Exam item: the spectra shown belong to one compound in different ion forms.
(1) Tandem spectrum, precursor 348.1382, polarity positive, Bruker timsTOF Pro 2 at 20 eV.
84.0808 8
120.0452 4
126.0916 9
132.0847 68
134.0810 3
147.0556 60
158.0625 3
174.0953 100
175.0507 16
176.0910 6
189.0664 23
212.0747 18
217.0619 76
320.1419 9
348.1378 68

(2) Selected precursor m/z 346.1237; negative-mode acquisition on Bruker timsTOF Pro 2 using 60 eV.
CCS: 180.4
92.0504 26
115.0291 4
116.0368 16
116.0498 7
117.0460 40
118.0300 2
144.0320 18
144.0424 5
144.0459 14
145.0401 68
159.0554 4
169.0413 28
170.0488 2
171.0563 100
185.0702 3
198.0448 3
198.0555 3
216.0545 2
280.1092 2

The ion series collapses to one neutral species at 347.1309 from 348.1382 as [M+H]+, 347.1310 from 346.1237 as [M-H]-.
formula	C17H21N3O3S
fragments	from the [M-H]- precursor, 171.0563 C10H7N2O-; 169.0413 C10H5N2O-; 145.0401 C8H5N2O-; 117.0460 C7H5N2-; 92.0504 C6H6N-
smiles	CSC1CCN(C(=O)CC2NC(=O)c3ccccc3NC2=O)CC1
